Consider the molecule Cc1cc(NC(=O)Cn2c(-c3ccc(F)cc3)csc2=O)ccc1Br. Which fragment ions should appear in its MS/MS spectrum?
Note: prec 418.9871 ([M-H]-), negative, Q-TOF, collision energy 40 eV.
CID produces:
78.9189|0.26 "Br-"
146.0420|0.29
148.0537|1.00
148.0577|0.33
151.0009|0.47
180.0260|0.25
180.0291|0.59 "C9H7FNS-"
208.0237|0.28 "C10H7FNOS-"
